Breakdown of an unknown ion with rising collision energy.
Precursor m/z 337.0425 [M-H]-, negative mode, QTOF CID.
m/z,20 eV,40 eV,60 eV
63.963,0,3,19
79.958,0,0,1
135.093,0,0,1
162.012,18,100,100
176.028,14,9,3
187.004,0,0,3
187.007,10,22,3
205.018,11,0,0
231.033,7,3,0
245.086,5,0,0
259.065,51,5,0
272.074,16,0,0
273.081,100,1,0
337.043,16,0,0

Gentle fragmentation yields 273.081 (C15H14ClN2O-) as the main ion, while stronger fragmentation makes 162.012 (C9H5ClN-) the main ion.
Key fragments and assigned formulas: 273.081 C15H14ClN2O-, 259.065 C14H12ClN2O-, 205.018 C10H6ClN2O-, 187.007 C10H4ClN2-, 162.012 C9H5ClN-, 63.963 O2S-. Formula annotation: C15H15ClN2O3S. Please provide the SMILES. CC1(C)C(NC(=O)c2ccnc3cc(Cl)ccc23)CS1(=O)=O.
